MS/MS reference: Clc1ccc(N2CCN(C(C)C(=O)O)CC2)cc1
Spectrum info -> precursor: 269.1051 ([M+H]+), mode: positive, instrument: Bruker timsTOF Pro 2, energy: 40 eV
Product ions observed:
Ion m/z,Relative
154.042,100
84.081,26
166.042,21
138.011,20
194.061,17
119.073,16
118.066,13
Collision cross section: 162.3
